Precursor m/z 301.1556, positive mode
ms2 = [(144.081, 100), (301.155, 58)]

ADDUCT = [M+H]+
CANDIDATE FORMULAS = C17H20N2O3 (+3.1 ppm), C8H25N6O2PS (-4.7 ppm), C9H25ClN6OS (-5.3 ppm), C11H21N6O2P (+6.5 ppm), C14H24N2O3S (-8.1 ppm); 32 CHNOPSFCl formulas within 10 ppm
FORMULA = C17H20N2O3
FRAGMENTS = 144.081 C10H10N+
SMILES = Cc1cn(CC(=O)N2CCC(C)(C(=O)O)C2)c2ccccc12
INSTRUMENT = Bruker timsTOF Pro 2
COLLISION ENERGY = 20 eV
CCS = 170.8
